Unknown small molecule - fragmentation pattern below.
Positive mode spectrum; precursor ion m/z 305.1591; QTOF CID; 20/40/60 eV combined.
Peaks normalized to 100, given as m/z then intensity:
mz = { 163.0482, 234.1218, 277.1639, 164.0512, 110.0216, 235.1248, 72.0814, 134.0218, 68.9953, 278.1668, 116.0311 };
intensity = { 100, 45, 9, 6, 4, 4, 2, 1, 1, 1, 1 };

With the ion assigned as [M+H]+, the free molecule has mass 305.1591 - 1.0073 = 304.1518.
formula_candidates=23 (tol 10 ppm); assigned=C13H19F3N4O; error=+2.4 ppm; rdbe=5
Breaking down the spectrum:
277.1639 C12H20F3N4+, loss of carbon monoxide (CO)
234.1218 C10H15F3N3+, loss of C3H5NO
163.0482 C6H6F3N2+, loss of C7H14N2O
The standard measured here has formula C13H19F3N4O and structure CCC1C(=O)NCCCN1Cc1cc(C(F)(F)F)nn1C.
